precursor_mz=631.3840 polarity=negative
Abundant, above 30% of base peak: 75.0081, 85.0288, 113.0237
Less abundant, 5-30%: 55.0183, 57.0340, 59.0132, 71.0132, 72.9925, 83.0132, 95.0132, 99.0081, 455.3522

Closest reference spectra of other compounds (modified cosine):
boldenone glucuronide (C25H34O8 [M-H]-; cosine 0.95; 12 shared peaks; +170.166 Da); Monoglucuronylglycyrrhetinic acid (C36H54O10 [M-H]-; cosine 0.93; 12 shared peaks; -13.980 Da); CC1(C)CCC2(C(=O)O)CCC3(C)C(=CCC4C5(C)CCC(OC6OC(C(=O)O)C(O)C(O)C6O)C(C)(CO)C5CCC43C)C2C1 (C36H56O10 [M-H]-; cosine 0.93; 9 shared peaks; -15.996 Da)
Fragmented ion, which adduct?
[M-H]-
Neutral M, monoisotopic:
632.3924
Which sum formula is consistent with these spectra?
C36H56O9
Peak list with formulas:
455.3522 C30H47O3-; 113.0237 C5H5O3-; 95.0132 C5H3O2-; 85.0288 C4H5O2-; 75.0081 C2H3O3-; 71.0132 C3H3O2-; 59.0132 C2H3O2-; 57.0340 C3H5O-
npclassifier:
Terpenoids > Triterpenoids > Oleanane triterpenoids
Functional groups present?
carboxylic acid; alcohol; glycoside
Compound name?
Calenduloside E
Output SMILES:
CC1(C)CCC2(C(=O)O)CCC3(C)C(=CCC4C5(C)CCC(OC6OC(C(=O)O)C(O)C(O)C6O)C(C)(C)C5CCC43C)C2C1
Known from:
Hedera taurica, Aralia elata, Hedera helix, Hedera canariensis and others
MS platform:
Orbitrap ID-X
Collision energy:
60% (normalized)
